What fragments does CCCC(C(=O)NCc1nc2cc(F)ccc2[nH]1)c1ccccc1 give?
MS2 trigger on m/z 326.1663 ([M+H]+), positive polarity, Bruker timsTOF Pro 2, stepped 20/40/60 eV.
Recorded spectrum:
m/e       I(rel)
91.055    100
122.041   3
133.102   14
149.052   59
166.078   46
326.167   54
